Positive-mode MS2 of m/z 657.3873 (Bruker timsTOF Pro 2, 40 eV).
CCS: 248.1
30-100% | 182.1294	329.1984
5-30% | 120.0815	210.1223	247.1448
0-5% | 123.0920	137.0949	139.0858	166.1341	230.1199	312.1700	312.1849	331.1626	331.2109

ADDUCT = [2M+H]+
FORMULA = C18H24N4O2
DIAGNOSTIC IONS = 120.0815 = phenylalanine immonium
SMILES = C1CN(C(=O)C(N)Cc2ccccc2)CC(C)(c2cnn(C)c2)O1
